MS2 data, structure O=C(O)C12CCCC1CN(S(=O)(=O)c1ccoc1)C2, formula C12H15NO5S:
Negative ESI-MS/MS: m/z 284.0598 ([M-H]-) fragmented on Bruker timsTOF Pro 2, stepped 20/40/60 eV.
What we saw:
67.0181 [0.02] C4H3O-
108.0813 [0.05] C7H10N-
130.9805 [0.19] C4H3O3S-
145.9913 [0.07] C4H4NO3S-
172.0435 [0.07] C7H10NO2S-
240.0705 [1.00] C11H14NO3S-
284.0596 [0.44] C12H14NO5S-
